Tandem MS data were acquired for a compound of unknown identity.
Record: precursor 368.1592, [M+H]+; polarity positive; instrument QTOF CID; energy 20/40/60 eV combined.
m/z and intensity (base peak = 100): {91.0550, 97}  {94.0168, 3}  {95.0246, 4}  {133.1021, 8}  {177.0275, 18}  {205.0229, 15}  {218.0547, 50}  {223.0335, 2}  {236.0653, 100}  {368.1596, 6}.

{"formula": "C18H20F3N3O2", "groups": "amide, benzene ring, trifluoromethyl", "smiles": "CCC(Cc1ccccc1)N(C)C(=O)c1ccc(OCC(F)(F)F)nn1"}
